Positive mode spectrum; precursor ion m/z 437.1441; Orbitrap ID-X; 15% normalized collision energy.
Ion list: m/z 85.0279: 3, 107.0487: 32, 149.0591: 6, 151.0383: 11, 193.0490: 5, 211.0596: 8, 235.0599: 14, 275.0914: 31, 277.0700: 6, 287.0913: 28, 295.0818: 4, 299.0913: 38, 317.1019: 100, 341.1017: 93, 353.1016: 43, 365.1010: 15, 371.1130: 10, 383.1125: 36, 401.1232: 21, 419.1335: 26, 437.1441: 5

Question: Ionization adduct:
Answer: [M+H]+
Question: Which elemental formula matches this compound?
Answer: C21H24O10
Question: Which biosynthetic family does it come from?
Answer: Shikimates and Phenylpropanoids > Flavonoids
Question: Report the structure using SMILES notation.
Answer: O=C(CCc1ccc(O)cc1)c1c(O)cc(O)c(C2OC(CO)C(O)C(O)C2O)c1O
Question: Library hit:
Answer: Nothofagin
Question: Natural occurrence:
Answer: Aspalathus linearis
